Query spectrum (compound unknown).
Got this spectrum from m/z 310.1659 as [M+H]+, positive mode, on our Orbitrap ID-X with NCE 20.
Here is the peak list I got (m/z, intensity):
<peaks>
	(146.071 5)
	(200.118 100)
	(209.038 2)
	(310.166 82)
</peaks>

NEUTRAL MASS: 309.1590
PRECURSOR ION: C17H20N5O+
FRAGMENTS: 200.118 C12H14N3+, 146.071 C8H8N3+
FORMULA: C17H19N5O
RDBE: 11
GROUPS: nitrile; pyridine; piperidine; pyrimidine
SMILES: Cc1cnc(OCC2CCCN(c3ccc(C#N)cn3)C2)nc1
